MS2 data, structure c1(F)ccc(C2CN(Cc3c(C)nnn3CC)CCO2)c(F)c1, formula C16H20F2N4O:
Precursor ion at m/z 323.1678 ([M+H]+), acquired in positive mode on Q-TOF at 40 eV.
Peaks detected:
212.0885:94[C11H12F2NO+] 182.0779:100[C10H10F2N+] 165.0515:4[C10H7F2+] 154.0471:17[C8H6F2N+] 153.0462:12 141.0515:29[C8H7F2+] 127.0358:32[C7H5F2+] 124.0871:15[C6H10N3+] 121.0454:9 112.0874:39[C5H10N3+] 96.0560:13[C4H6N3+] 84.0559:13[C3H6N3+]
